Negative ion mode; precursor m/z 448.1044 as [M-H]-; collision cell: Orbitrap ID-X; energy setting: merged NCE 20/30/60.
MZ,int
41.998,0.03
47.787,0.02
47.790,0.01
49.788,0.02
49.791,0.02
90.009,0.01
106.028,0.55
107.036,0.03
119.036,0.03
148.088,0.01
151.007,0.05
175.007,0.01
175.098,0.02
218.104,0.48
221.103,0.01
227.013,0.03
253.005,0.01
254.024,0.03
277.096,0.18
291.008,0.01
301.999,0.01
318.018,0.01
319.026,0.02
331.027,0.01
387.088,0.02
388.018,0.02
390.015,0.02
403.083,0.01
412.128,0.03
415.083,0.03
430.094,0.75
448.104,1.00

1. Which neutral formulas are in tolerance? C21H20FNO9 (-1.2 ppm), C19H21Cl2N7O2 (-3.8 ppm), C14H18ClF2N9O4 (-4.8 ppm); 138 CHNOPSFCl formulas within 5 ppm
2. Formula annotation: C19H21Cl2N7O2
3. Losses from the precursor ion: H2O (water) to 430.094
4. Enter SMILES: O=C(CCCCCn1cc(Nc2ncc(Cl)c(Nc3ccc(Cl)cc3)n2)cn1)NO
5. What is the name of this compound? JAK/HDAC-IN-1
